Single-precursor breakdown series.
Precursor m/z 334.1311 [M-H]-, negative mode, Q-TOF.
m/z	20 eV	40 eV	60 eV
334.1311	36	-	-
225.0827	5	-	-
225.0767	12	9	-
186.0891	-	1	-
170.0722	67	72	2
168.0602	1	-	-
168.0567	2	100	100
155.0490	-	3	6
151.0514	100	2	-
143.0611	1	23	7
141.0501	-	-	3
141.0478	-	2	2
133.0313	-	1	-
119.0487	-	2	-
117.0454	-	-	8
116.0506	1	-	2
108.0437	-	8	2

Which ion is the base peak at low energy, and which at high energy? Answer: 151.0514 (C7H7N2O2-) and 168.0567 (C10H6N3-), respectively.
Fragments	225.0767 C12H9N4O-; 170.0722 C10H8N3-; 168.0567 C10H6N3-; 151.0514 C7H7N2O2-; 143.0611 C9H7N2-
Formula	C18H17N5O2
Smiles	O=C(c1ocnc1C1CC1)N1CCc2nc[nH]c2C1c1cccnc1
